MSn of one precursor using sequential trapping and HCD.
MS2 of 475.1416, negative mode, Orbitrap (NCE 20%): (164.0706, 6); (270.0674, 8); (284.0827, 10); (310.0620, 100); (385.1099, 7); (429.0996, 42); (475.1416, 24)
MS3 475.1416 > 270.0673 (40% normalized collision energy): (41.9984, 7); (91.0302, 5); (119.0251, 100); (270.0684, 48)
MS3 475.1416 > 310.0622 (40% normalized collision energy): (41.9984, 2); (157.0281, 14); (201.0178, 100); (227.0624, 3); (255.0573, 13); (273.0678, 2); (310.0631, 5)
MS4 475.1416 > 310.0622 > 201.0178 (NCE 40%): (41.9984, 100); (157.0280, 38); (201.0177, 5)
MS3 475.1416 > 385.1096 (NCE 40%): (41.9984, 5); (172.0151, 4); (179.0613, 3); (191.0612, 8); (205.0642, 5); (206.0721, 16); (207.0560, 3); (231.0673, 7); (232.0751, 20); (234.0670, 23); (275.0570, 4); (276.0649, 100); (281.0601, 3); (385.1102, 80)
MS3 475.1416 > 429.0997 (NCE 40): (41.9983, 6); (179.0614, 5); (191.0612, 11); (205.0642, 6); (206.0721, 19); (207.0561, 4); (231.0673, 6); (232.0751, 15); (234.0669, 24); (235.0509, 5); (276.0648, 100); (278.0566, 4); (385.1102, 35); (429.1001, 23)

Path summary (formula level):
C25H20FN4O5- -(C2H6O)-> C23H14FN4O4-
1. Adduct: [M-H]-
2. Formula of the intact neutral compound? C25H21FN4O5
3. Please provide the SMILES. CCOC(=O)c1ccccc1NC(=O)Cn1c(=O)n(Cc2ccc(F)cc2)c(=O)c2ncccc21
